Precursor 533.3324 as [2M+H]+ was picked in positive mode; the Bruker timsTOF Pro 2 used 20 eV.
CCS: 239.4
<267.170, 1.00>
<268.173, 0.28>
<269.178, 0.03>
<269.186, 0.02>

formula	C14H22N2O3
precursor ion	C28H45N4O6+
fragments	267.170 C14H23N2O3+
